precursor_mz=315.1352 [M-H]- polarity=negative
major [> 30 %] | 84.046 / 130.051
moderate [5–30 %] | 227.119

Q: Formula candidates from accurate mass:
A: C8H22FN6O4P (+0.2 ppm), C17H20N2O4 (+0.5 ppm), C10H17FN8O3 (+5.4 ppm), C11H25ClN2O6 (+7.5 ppm); 47 CHNOPSFCl formulas within 10 ppm
Q: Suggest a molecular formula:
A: C17H20N2O4
Q: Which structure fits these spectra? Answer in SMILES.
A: c1cc(C)c2[nH]cc(CCC(=O)N3CCOC(C(=O)O)C3)c2c1
Q: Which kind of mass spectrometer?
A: Bruker timsTOF Pro 2
Q: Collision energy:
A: 40 eV
Q: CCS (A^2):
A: 167.4
